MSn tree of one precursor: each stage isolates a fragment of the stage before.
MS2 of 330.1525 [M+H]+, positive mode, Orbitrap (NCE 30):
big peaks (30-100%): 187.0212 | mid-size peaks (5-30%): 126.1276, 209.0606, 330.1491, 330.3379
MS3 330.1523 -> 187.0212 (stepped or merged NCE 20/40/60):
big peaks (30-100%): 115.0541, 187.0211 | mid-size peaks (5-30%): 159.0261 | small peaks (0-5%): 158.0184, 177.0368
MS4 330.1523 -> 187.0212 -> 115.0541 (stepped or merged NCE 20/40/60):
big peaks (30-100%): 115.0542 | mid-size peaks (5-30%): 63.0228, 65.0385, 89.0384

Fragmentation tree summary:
C19H24NO2S+ -(C8H17NO)-> C11H7OS+
Which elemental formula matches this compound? C19H23NO2S
Candidate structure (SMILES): O=C(NCC(O)C1CCCCC1)c1ccc(-c2ccsc2)cc1
Known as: N-(2-cyclohexyl-2-hydroxyethyl)-4-(thiophen-3-yl)benzamide
